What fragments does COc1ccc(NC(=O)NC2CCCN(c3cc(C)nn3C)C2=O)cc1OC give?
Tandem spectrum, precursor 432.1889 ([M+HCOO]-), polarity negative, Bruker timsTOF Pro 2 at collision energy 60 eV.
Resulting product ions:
94.0304	6	C5H4NO-
110.0721	14	C5H8N3-
121.0191	3
122.0254	100	C6H4NO2-
136.0890	21	C7H10N3-
136.0965	3
137.0490	33
147.0191	4
149.0118	49
164.0349	11	C8H6NO3-
177.1142	11	C9H13N4-
189.0673	6	C10H9N2O2-
205.0752	4
